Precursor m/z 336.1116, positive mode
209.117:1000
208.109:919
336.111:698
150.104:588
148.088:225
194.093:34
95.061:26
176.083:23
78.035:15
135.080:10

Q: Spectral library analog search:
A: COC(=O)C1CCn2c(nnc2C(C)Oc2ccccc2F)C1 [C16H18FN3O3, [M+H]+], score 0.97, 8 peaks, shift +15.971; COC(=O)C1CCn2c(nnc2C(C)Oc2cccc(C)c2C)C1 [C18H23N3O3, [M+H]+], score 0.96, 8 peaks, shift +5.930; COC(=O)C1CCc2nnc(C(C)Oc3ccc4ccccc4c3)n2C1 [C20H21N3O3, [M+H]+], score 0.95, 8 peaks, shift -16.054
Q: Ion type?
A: [M+H]+
Q: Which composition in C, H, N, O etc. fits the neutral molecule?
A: C16H18ClN3O3
Q: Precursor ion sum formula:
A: C16H19ClN3O3+
Q: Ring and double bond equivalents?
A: 9
Q: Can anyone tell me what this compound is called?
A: methyl 3-[1-(3-chlorophenoxy)ethyl]-5H,6H,7H,8H-[1,2,4]triazolo[4,3-a]pyridine-7-carboxylate
Q: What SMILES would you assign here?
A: COC(=O)C1CCn2c(nnc2C(C)Oc2cccc(Cl)c2)C1
Q: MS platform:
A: Bruker timsTOF Pro 2
Q: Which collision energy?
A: stepped 20/40/60 eV
Q: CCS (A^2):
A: 176.7
